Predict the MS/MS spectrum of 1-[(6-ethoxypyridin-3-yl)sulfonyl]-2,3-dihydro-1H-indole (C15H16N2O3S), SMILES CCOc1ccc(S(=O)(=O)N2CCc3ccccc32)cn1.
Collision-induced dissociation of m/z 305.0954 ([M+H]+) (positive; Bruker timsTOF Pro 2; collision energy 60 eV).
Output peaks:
strong (>30%): 95.0374 [C5H5NO+] 118.0660 [C8H8N+]
medium (5-30%): 91.0553 [C7H7+] 77.0273 [C5H3N+]
weak (<5%): 78.0346 [C5H4N+] 117.0581 [C8H7N+] 123.0689 [C7H9NO+] 76.0195 [C5H2N+] 160.0072 [C5H6NO3S+]
